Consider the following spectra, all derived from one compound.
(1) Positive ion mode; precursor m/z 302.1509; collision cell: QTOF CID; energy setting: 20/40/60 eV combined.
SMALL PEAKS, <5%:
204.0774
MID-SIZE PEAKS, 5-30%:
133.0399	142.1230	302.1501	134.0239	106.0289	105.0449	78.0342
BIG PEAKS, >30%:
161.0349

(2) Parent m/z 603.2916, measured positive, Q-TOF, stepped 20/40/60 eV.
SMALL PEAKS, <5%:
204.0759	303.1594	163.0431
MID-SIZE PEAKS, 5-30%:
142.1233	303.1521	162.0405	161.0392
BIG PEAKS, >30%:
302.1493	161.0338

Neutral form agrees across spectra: 301.1436 from 302.1509 as [M+H]+; 301.1422 from 603.2916 as [2M+H]+.
- Composition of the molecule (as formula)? C16H19N3O3
- What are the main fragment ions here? from the [M+H]+ precursor, 161.0349 C8H5N2O2+; 142.1230 C8H16NO+; 133.0399 C7H5N2O+; 106.0289 C6H4NO+; 105.0449 C6H5N2+
- Which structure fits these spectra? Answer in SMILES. O=C(c1cc(-c2ccoc2)n[nH]1)N1CCOCC1C1CCC1
